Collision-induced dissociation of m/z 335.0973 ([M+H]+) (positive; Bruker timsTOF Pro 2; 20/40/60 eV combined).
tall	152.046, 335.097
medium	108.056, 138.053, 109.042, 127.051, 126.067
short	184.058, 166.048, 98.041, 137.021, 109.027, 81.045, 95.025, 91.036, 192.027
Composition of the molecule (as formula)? C12H13F3N4O4. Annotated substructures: carboxylic acid, methoxy, urea, pyrrolidine, pyrimidine, trifluoromethyl. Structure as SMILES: N(C(=O)N1CC(C(=O)O)C(C(F)(F)F)C1)c1ccnc(OC)n1.
